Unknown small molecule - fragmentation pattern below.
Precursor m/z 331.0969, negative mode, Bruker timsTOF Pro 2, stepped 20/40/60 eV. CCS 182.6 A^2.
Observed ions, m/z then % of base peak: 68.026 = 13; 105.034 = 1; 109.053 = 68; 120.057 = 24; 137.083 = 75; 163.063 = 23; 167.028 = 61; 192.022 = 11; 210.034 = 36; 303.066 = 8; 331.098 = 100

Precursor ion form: [M-H]-
Deduce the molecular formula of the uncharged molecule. C16H17ClN4O2
Report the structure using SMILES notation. O=C(NC1(c2nnc[nH]2)CCC1)C1COc2ccc(Cl)cc2C1
What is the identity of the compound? 6-chloro-N-[1-(4H-1,2,4-triazol-3-yl)cyclobutyl]-3,4-dihydro-2H-1-benzopyran-3-carboxamide
